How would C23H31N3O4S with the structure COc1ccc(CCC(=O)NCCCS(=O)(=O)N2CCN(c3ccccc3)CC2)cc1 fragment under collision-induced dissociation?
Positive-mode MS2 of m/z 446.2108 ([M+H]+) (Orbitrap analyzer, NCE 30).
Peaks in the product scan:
strong (>30%): 121.0647 163.1230 220.1334 284.0956
medium (5-30%): 120.0809 161.1073 162.0913 162.1152 163.0753 284.1427 382.2491
weak (<5%): 446.2110
